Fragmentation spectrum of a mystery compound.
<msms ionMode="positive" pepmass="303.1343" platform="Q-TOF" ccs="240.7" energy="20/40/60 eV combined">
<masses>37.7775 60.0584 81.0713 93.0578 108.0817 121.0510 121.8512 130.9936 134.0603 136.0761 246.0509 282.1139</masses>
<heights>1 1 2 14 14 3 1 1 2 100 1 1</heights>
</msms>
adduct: [M+H]+
precursor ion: C16H19N2O4+
fragments: 136.0761 C8H10NO+, 108.0817 C7H10N+, 93.0578 C6H7N+
formula: C16H18N2O4
rdbe: 9
smiles: CC(C)c1[nH]ccc1C(=O)N1CCc2occc2C1C(=O)O
